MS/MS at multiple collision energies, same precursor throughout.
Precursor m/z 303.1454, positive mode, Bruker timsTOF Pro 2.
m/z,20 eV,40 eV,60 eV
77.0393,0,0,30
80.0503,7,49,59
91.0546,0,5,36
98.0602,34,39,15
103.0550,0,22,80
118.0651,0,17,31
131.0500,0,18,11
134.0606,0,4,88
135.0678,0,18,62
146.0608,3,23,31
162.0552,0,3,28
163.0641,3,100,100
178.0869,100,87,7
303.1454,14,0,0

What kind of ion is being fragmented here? [M+H]+
Assign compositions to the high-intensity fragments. 178.0869 C10H12NO2+, 162.0552 C9H8NO2+, 146.0608 C9H8NO+, 135.0678 C6H7N4+, 134.0606 C8H8NO+, 131.0500 C9H7O+, 118.0651 C8H8N+, 103.0550 C8H7+
Formula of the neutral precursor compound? C15H18N4O3
Annotation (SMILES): CCn1cc(C(=O)N2CCc3cc(O)c(OC)cc3C2)nn1
Name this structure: 2-(1-ethyl-1H-1,2,3-triazole-4-carbonyl)-7-methoxy-1,2,3,4-tetrahydroisoquinolin-6-ol
